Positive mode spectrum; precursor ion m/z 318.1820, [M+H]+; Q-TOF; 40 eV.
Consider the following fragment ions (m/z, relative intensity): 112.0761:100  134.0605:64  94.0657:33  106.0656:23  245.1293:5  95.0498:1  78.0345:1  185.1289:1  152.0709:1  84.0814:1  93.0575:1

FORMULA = C17H23N3O3
SMILES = CN(C)C(=O)C1CC2OCCC2N1C(=O)CCc1cccnc1
